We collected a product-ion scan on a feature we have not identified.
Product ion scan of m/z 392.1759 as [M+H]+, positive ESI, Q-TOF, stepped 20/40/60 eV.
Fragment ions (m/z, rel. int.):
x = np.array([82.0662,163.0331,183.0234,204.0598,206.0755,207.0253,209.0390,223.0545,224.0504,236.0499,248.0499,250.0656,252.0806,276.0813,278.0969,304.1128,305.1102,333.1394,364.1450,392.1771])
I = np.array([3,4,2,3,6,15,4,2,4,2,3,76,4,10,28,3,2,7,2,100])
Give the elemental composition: C18H25N5O3S. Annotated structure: CCOC(=O)c1sc2nc(C)nc(N3CCN(CC(=O)NC)CC3)c2c1C.
